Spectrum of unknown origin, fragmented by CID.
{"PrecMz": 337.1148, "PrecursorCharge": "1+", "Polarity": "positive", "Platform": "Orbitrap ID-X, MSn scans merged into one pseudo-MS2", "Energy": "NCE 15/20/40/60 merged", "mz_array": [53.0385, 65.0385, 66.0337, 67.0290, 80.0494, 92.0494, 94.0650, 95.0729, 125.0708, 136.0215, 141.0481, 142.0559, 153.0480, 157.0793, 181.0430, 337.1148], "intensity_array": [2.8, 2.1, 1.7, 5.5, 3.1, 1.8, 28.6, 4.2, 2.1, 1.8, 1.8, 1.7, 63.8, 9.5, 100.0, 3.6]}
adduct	[M+H]+
neutral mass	336.1079
precursor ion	C15H21N4OS2+
fragments	181.0430 C8H9N2OS+; 157.0793 C7H13N2S+; 153.0480 C7H9N2S+
formula	C15H20N4OS2
rdbe	8
groups	amide; thioether; thiazole; pyrimidine
name	N-(4-tert-butyl-1,3-thiazol-2-yl)-2-[(4,6-dimethyl-2-pyrimidinyl)sulfanyl]acetamide
smiles	Cc1cc(C)nc(SCC(=O)Nc2nc(C(C)(C)C)cs2)n1
